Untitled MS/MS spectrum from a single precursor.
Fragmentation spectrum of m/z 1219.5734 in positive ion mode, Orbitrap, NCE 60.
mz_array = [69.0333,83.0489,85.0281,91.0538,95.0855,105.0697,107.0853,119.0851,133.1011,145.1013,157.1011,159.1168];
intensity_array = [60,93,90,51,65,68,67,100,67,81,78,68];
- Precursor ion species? [M+H-H2O]+
- Formula: C58H92O28
- Predicted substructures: carboxylic acid; ester; alcohol; glycoside
- Putative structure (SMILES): CC1OC(OC2C(O)COC(OC3C(C)OC(OC4C(OC(=O)C56CCC(C)(C)CC5C5=CCC7C8(C)CC(O)C(OC9OC(C(=O)O)C(O)C(O)C9O)C(C)(CO)C8C(O)CC7(C)C5(C)CC6)OCC(O)C4O)C(O)C3O)C2O)C(O)C(O)C1O
- Name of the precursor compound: Butyroside C
